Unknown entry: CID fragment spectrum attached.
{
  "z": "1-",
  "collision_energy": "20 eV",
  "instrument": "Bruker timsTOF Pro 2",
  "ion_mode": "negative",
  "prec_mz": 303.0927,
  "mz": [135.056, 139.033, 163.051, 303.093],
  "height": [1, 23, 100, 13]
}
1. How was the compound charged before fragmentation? [M-H]-
2. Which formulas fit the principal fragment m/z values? 163.051 C8H7N2O2-, 139.033 C6H7N2S-
3. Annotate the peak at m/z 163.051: C8H7N2O2-
4. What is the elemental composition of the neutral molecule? C14H16N4O2S
5. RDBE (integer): 9
6. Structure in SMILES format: Cc1nc(C)c(CC(=O)Nc2nc(C3CC3)cs2)c(=O)[nH]1
